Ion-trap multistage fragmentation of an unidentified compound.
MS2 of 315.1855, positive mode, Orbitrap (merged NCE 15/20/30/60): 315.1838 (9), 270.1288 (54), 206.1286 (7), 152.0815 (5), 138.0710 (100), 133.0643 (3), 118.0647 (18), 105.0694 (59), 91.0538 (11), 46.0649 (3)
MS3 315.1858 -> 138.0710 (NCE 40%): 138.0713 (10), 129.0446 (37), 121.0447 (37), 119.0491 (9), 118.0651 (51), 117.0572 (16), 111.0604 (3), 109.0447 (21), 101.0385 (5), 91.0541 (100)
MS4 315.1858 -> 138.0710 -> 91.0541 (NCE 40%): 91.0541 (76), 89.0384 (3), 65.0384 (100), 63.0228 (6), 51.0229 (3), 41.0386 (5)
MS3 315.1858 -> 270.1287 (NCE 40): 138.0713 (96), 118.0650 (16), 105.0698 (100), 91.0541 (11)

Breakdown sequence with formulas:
C19H24FN2O+ -(C11H15NO)-> C8H9FN+ -(CH2FN)-> C7H7+
C19H24FN2O+ -(C2H7N)-> C17H17FNO+
Precursor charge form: [M+H]+. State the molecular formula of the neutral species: C19H23FN2O. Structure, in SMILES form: CN(C)C(CNC(=O)CCc1ccccc1)c1ccc(F)cc1.
